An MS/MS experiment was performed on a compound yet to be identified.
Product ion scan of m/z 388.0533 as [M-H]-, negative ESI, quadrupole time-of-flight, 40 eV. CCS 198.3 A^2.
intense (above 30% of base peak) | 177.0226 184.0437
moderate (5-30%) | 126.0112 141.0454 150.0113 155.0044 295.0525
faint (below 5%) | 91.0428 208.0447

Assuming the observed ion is [M-H]-, M is 388.0533 + 1.0073 = 389.0606 Da.
Mass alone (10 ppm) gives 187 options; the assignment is C18H16ClN3O3S, error +1.3 ppm, RDBE 12.
Assigned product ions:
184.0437 C8H10NO2S-, loss of C10H5ClN2O
177.0226 C9H6ClN2-, loss of C9H9NO3S
141.0454 C9H5N2-, loss of C9H10ClNO3S
Fragmentation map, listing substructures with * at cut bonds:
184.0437 *Nc1cccc(S(=O)(=O)CC)c1
177.0226 *c1cnn(-c2cccc(Cl)c2)c1
141.0454 *c1cccc(-n2cc(*)cn2)c1
Solution: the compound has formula C18H16ClN3O3S and SMILES CCS(=O)(=O)c1cccc(NC(=O)c2cnn(-c3cccc(Cl)c3)c2)c1.
